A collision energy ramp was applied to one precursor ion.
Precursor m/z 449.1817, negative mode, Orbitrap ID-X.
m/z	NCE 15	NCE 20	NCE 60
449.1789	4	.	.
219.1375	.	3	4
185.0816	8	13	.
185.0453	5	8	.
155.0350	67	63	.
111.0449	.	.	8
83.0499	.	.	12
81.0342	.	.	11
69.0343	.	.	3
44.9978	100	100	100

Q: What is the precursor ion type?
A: [M+HCOO]-
Q: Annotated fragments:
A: 155.0350 C7H7O4-, 83.0499 C5H7O-, 81.0342 C5H5O-, 44.9978 CHO2-
Q: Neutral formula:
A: C22H28O7
Q: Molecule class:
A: Naphthofurans
Q: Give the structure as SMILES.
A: O=C1OCC2=CC(OC(=O)C=CC=CC(=O)OC)C3C(C)(C)CCCC3(C)C12O
